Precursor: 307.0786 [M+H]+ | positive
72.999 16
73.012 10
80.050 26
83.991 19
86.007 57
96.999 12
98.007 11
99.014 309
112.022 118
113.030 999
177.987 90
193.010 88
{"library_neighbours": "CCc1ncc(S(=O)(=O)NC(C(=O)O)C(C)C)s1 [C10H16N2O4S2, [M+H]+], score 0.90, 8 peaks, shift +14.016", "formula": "C11H18N2O4S2", "fragments": "193.010 C5H9N2O2S2+; 177.987 C4H6N2O2S2+; 113.030 C5H7NS+; 112.022 C5H6NS+; 99.014 C4H5NS+; 86.007 C3H4NS+", "groups": "carboxylic acid, sulfonamide, thiazole", "smiles": "CCc1ncc(S(=O)(=O)NC(CC(C)C)C(=O)O)s1", "instrument": "Bruker timsTOF Pro 2", "collision_energy": "60 eV", "ccs": "170.8"}
